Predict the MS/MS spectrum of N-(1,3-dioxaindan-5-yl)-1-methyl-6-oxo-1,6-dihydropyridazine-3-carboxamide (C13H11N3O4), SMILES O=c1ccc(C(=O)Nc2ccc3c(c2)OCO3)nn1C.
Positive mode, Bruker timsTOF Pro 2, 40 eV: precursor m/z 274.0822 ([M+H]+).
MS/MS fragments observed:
157.041:2 137.038:42 136.040:100 111.055:2 109.040:12 109.029:10 106.029:7 95.013:13 94.005:4 80.013:9
